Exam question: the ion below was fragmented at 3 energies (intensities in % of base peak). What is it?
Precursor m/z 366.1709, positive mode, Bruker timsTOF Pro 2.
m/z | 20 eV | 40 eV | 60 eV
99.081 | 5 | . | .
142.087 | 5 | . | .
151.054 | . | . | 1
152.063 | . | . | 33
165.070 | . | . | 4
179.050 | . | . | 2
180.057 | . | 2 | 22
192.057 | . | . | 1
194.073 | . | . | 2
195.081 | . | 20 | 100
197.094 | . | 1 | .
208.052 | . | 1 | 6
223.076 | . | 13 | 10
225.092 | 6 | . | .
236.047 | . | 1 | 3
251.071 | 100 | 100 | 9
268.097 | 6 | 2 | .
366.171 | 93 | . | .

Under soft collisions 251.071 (C16H11O3+) leads; under hard collisions 195.081 (C14H11O+) leads.
{"adduct": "[M+H]+", "fragments": "251.071 C16H11O3+; 223.076 C15H11O2+; 195.081 C14H11O+; 180.057 C13H8O+", "formula": "C22H23NO4", "name": "6-methoxy-N-[1-(oxolan-2-yl)ethyl]-3-phenyl-1-benzofuran-2-carboxamide", "smiles": "COc1ccc2c(-c3ccccc3)c(C(=O)NC(C)C3CCCO3)oc2c1"}
